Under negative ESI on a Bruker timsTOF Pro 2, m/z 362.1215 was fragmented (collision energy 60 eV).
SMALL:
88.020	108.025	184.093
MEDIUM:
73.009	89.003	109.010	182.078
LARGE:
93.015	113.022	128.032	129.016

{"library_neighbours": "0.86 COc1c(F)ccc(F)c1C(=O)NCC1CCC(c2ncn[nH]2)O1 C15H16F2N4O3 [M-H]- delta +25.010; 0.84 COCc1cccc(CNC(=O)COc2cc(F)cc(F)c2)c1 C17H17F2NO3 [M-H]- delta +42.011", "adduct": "[M-H]-", "neutral_mass": "363.1282", "formula": "C19H19F2NO4", "fragments": "129.016 C6H3F2O-; 113.022 C6H3F2-; 93.015 C6H2F-", "smiles": "CC(CNC(=O)C(Oc1ccc(F)c(F)c1)c1ccccc1)CC(=O)O"}
